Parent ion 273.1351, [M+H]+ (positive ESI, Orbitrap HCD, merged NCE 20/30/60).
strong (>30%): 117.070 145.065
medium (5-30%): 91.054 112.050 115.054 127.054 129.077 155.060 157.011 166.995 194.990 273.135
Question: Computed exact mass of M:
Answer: 272.1273
Question: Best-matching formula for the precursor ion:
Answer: C14H17N4O2+
Question: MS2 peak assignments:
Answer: 145.065 C10H9O+, 129.077 C4H9N4O+, 127.054 C10H7+, 117.070 C9H9+, 115.054 C9H7+
Question: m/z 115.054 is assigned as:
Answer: C9H7+
Question: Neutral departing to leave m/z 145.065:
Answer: C4H8N4O
Question: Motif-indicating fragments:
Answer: 91.054 = benzyl/tropylium
Question: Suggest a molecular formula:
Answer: C14H16N4O2
Question: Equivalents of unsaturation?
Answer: 9
Question: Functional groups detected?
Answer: amide; benzene ring
Question: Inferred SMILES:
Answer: O=C(NCCc1n[nH]c(=O)[nH]1)C1CC1c1ccccc1
